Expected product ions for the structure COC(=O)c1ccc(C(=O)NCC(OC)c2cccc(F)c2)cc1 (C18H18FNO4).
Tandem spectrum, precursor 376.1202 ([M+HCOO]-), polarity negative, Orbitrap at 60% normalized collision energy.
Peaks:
41.9982 / 0.03; 44.9979 / 1.00; 121.0297 / 0.09; 134.0412 / 0.10; 298.0900 / 0.03
